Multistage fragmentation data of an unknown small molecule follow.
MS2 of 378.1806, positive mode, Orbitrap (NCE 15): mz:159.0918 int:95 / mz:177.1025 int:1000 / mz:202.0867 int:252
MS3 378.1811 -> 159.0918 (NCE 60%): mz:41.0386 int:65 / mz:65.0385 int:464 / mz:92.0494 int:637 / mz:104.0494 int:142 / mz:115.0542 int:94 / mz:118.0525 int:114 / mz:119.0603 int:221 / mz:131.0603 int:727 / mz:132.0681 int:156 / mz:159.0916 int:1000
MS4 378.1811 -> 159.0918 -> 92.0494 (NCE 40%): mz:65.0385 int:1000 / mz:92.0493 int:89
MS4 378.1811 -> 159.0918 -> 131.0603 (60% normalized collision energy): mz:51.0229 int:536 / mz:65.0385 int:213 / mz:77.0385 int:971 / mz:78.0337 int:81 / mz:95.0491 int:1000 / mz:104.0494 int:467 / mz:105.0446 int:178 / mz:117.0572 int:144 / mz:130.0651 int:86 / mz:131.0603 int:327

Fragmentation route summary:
C22H24N3O3+ -(C12H13NO3)-> C10H11N2+ -(C4H5N)-> C6H6N+
C22H24N3O3+ -(C12H13NO3)-> C10H11N2+ -(C2H4)-> C8H7N2+
Which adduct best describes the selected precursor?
[M+H]+
Give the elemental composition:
C22H23N3O3
Structure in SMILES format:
c1cc2c(cc1CCCC(=O)Nc1ccccc1N1CCCC1=O)CC(=O)N2
